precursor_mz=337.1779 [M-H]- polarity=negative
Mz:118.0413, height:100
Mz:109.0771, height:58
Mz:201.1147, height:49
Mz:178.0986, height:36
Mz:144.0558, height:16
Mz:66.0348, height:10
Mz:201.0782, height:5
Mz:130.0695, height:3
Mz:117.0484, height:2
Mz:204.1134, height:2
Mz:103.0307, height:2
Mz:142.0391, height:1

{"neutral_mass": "338.1855", "candidate_formulas": "C18H22N6O (-1.0 ppm), C23H24F2 (+1.7 ppm), C12H27ClN6O3 (+5.5 ppm), C16H27N4O2P (-5.9 ppm), C11H27N6O4P (+6.0 ppm); 34 CHNOPSFCl formulas within 10 ppm", "formula": "C18H22N6O", "fragments": "201.1147 C11H13N4-, 118.0413 C6H4N3-, 109.0771 C6H9N2-", "smiles": "CC(C)c1cc(C(=O)N2CCCN(c3ncccc3C#N)CC2)n[nH]1", "instrument": "Bruker timsTOF Pro 2", "collision_energy": "40 eV", "ccs": "187.0"}
